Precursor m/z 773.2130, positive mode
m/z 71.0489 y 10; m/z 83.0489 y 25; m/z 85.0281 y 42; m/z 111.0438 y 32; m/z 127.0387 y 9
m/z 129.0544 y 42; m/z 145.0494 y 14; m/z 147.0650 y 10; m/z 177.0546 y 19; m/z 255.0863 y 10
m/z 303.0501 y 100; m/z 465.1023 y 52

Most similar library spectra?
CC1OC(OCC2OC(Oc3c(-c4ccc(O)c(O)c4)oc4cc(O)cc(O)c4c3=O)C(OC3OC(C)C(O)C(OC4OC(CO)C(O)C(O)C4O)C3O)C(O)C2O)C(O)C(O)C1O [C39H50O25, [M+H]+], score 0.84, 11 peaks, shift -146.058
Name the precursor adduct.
[M+H]+
Monoisotopic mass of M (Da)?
772.2062
Suggest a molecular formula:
C33H40O21
Can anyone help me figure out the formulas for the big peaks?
465.1023 C21H21O12+; 303.0501 C15H11O7+; 85.0281 C4H5O2+
Write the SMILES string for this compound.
CC1OC(Oc2c(-c3ccc(O)c(O)c3)oc3cc(OC4OC(CO)C(O)C(O)C4O)cc(O)c3c2=O)C(O)C(O)C1OC1OC(CO)C(O)C(O)C1O
MS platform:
Orbitrap ID-X
Collision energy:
NCE 20%
